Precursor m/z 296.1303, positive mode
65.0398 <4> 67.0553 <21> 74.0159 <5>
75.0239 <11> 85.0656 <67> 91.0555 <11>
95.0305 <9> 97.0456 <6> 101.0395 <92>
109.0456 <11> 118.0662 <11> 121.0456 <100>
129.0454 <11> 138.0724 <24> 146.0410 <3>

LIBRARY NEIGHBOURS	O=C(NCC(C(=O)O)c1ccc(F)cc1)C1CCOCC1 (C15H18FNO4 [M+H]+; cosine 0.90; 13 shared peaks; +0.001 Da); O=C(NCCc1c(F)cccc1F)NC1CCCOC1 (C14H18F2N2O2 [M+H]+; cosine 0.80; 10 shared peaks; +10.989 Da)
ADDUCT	[M+H]+
NEUTRAL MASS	295.1220
CANDIDATE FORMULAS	C13H23F2NS2 (-3.3 ppm), C15H18FNO4 (+3.5 ppm), C8H21N7OS2 (-6.4 ppm), C18H17NO3 (+7.4 ppm); 25 CHNOPSFCl formulas within 10 ppm
FORMULA	C15H18FNO4
FRAGMENTS	138.0724 C8H9FN+, 121.0456 C8H6F+, 85.0656 C5H9O+
DIAGNOSTIC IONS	109.0456 = fluorobenzyl
SMILES	O=C(NCC(C(=O)O)c1ccc(F)cc1)C1CCCCO1
INSTRUMENT	Bruker timsTOF Pro 2
COLLISION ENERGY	60 eV
